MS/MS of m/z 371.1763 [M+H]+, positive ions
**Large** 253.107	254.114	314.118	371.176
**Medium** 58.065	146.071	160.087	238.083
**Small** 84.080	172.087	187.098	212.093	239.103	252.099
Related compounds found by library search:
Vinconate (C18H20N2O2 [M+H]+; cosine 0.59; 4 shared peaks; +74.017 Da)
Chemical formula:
C17H22N8S
Give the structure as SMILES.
CCSc1nc2ncc(-c3ccnc(N4CCN(C)CC4)n3)c(C)n2n1
Instrument:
Orbitrap ID-X
CE:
stepped or merged NCE 20/30/60
